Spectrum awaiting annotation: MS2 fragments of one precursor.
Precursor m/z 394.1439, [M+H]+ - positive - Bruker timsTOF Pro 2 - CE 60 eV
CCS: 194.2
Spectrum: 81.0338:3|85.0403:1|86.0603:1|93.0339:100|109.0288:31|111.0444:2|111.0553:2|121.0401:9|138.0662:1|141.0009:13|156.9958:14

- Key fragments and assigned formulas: 156.9958 C6H5O3S+; 141.0009 C6H5O2S+; 121.0401 C6H5N2O+; 93.0339 C6H5O+
- Suggest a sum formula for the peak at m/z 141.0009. C6H5O2S+
- Formula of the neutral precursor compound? C18H23N3O5S
- SMILES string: O(c1ccc(S(=O)(=O)N2CCOC(c3nnc(C)o3)C2)cc1)C1CCCC1
